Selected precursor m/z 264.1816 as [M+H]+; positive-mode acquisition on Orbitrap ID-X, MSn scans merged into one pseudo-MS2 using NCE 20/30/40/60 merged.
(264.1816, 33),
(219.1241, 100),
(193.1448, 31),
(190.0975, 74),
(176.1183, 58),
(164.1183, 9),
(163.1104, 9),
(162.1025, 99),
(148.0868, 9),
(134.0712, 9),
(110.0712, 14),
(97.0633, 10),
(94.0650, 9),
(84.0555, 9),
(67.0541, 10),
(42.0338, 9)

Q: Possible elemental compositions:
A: C13H29NS2 (+0.7 ppm), C13H21N5O (-1.1 ppm), C12H25NO5 (+4.0 ppm)
Q: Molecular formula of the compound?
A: C13H21N5O
Q: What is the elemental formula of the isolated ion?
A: C13H22N5O+
Q: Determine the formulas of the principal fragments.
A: 219.1241 C11H15N4O+; 193.1448 C10H17N4+; 190.0975 C10H12N3O+; 176.1183 C10H14N3+; 162.1025 C9H12N3+; 110.0712 C5H8N3+; 97.0633 C4H7N3+; 67.0541 C5H7+
Q: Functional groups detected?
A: urea; pyrrolidine
Q: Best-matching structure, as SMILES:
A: N1(C(=O)NCC)CC(c2n[nH]c(C)n2)C(C2CC2)C1
